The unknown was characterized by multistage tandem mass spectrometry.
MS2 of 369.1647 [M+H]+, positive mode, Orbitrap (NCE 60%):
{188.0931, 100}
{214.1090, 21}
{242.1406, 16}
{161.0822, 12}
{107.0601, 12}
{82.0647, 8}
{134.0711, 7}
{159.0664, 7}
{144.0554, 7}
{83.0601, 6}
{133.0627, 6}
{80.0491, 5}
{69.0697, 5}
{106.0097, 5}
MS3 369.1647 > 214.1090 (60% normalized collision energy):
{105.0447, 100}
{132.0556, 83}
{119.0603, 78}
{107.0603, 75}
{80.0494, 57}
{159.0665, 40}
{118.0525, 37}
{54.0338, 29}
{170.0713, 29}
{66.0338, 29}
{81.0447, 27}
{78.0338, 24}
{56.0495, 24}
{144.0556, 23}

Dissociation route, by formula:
C16H20F3N6O+ -(C5H8F3NO)-> C11H12N5+
Best-fit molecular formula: C16H19F3N6O. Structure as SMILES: Cn1nccc1-c1ccc(N2CCC(C(=O)NCC(F)(F)F)CC2)nn1.
